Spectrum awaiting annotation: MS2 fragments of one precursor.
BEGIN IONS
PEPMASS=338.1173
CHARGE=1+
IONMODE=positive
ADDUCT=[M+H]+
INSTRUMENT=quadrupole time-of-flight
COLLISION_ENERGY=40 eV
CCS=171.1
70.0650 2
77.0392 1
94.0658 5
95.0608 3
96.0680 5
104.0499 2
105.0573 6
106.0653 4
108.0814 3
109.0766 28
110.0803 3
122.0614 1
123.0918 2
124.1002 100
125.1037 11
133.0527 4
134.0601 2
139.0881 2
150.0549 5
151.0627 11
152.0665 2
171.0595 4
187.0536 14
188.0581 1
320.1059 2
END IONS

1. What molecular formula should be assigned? C15H19N3O4S
2. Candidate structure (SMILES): CCn1nc(C)c(S(=O)(=O)Nc2cccc(C(=O)O)c2C)c1C
3. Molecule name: 3-(1-ethyl-3,5-dimethyl-1H-pyrazole-4-sulfonamido)-2-methylbenzoic acid
